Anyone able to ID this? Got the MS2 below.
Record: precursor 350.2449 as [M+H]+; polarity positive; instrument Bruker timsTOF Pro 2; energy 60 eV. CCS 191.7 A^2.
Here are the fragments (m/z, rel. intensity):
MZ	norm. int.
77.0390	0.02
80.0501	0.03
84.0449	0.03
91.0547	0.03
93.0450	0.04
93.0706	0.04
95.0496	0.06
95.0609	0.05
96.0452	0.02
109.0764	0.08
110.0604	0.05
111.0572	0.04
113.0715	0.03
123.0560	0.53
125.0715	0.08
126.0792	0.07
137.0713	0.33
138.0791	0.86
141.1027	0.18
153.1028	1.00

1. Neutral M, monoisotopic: 349.2365
2. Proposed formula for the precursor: C19H32N3O3+
3. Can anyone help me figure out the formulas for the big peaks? 153.1028 C8H13N2O+; 141.1027 C7H13N2O+; 138.0791 C7H10N2O+; 137.0713 C7H9N2O+; 126.0792 C6H10N2O+; 125.0715 C6H9N2O+; 123.0560 C6H7N2O+; 109.0764 C6H9N2+
4. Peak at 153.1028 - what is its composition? C8H13N2O+
5. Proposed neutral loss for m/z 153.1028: C11H19NO2
6. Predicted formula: C19H31N3O3
7. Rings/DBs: 6
8. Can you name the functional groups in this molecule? amide, alcohol, methoxy, pyrazole
9. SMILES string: C(=O)(NCc1c(CC)nn(C)c1OC)C1CC(O)(C2CCCCC2)C1
